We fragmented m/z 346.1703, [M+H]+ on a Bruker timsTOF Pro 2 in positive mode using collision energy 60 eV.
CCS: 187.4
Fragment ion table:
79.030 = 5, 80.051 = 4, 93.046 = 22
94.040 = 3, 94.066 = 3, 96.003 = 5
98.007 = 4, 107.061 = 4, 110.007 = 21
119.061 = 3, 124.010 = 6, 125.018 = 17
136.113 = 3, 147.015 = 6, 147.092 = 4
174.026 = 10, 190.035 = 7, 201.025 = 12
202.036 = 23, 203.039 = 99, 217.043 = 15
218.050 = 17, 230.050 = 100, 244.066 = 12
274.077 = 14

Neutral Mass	345.1623
Precursor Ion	C17H24N5OS+
Fragments	230.050 C10H8N5S+; 218.050 C9H8N5S+; 203.039 C9H7N4S+
Formula	C17H23N5OS
Rdbe	9
Groups	aniline nitrogen; thiophene
Smiles	CCOC(CCNc1ccc2nnc(-c3ccsc3)n2n1)C(C)C
